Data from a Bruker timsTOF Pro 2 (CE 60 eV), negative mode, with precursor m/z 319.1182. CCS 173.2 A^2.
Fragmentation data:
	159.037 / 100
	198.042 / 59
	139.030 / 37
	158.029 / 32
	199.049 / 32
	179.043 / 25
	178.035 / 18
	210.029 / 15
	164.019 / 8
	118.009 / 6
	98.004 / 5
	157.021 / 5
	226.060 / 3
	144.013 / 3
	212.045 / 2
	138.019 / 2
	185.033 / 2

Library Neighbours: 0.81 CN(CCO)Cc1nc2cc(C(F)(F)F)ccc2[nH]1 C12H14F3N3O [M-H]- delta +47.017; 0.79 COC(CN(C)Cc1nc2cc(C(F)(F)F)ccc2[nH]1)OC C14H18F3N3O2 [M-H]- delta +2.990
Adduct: [M-H]-
Candidate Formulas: C13H24F4S2 (-0.2 ppm), C16H15F3N4 (+1.9 ppm), C8H19F3N6O2S (+3.9 ppm), C12H21ClF4N2O (-7.4 ppm), C14H25Cl2F3 (-9.6 ppm); 52 CHNOPSFCl formulas within 10 ppm
Formula: C16H15F3N4
Fragments: 199.049 C9H6F3N2-, 198.042 C9H5F3N2-, 159.037 C9H4FN2-, 158.029 C9H3FN2-, 139.030 C9H3N2-
Smiles: CN(Cc1ccncc1)Cc1nc2cc(C(F)(F)F)ccc2[nH]1
